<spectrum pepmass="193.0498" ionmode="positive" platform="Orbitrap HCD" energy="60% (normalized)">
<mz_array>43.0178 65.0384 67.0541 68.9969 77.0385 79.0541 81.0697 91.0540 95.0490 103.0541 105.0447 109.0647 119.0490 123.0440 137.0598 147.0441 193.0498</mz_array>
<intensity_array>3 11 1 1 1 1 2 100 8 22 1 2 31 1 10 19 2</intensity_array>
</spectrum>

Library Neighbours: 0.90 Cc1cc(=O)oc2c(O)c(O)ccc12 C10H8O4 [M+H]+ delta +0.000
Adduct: [M+H]+
Neutral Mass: 192.0423
Formula: C10H8O4
Fragments: 147.0441 C9H7O2+, 119.0490 C8H7O+
Class: Hydroxycoumarins
Name: 4-Methylesculetin
Smiles: Cc1cc(=O)oc2cc(O)c(O)cc12
